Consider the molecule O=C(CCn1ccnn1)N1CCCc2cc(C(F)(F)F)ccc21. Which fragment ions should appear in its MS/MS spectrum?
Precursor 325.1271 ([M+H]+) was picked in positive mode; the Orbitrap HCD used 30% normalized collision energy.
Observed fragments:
# abundant [30-100%]
256.0941 [C13H13F3NO+]
# less abundant [5-30%]
200.0678 [C10H9F3N+], 228.0630 [C11H9F3NO+]
# low abundance [0-5%]
124.0502 [C5H6N3O+], 182.0774 [C10H10F2N+], 200.0316 [C9H5F3NO+], 236.0882 [C13H12F2NO+]
